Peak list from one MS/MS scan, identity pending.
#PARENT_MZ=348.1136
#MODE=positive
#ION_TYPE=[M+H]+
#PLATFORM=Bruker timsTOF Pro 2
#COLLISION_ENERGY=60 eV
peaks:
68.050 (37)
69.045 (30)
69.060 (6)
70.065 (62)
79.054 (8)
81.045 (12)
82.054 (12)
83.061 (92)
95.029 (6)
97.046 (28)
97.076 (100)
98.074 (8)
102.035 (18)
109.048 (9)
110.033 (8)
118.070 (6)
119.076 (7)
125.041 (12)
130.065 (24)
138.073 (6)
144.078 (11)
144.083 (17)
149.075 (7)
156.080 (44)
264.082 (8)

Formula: C15H17N5O3S
Smiles: c1(C#N)cccc(S(=O)(=O)N2CCN(Cc3noc(C)n3)CC2)c1
Name: 3-({4-[(5-methyl-1,2,4-oxadiazol-3-yl)methyl]piperazin-1-yl}sulfonyl)benzonitrile
